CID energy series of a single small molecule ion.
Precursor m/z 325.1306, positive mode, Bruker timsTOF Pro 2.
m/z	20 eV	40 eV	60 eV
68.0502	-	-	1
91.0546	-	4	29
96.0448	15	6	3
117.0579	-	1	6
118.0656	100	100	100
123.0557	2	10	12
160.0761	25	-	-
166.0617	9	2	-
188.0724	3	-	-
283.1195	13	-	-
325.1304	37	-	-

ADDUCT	[M+H]+
FRAGMENTS	283.1195 C15H15N4O2+; 160.0761 C10H10NO+; 118.0656 C8H8N+; 96.0448 C5H6NO+; 91.0546 C7H7+
FORMULA	C17H16N4O3
SMILES	CC(=O)N1c2ccccc2CC1c1nc(Cc2cnc(C)o2)no1
